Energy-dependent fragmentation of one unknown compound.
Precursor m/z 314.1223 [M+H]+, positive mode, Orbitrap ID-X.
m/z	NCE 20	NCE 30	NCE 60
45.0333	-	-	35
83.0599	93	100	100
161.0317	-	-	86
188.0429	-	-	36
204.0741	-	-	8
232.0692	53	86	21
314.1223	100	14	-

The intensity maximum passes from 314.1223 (C13H15F3N5O+) at low energy to 83.0599 (C4H7N2+) at high energy.
Q: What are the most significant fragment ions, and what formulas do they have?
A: 232.0692 C9H9F3N3O+; 188.0429 C7H5F3N3+; 161.0317 C6H4F3N2+; 83.0599 C4H7N2+
Q: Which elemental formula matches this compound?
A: C13H14F3N5O
Q: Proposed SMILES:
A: Cc1nc(C(=O)NCCn2ccnc2C)cc(C(F)(F)F)n1
